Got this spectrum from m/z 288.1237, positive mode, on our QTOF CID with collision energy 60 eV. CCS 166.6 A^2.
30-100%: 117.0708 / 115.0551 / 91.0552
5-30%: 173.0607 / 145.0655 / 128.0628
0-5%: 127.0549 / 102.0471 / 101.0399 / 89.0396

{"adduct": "[M+H]+", "candidate_formulas": "C16H17NO4 (+2.3 ppm), C8H21N3O6S (+4.6 ppm), C7H16F3N7S (+8.4 ppm), C13H21NO4S (-9.4 ppm); 30 CHNOPSFCl formulas within 10 ppm", "formula": "C16H17NO4", "fragments": "173.0607 C11H9O2+; 145.0655 C10H9O+; 128.0628 C10H8+; 117.0708 C9H9+; 115.0551 C9H7+", "rdbe": "9", "groups": "carboxylic acid, amide, benzene ring, pyrrolidine, furan", "smiles": "Cc1c(C(=O)N2CCC(C(=O)O)C2)oc2c(C)cccc12"}
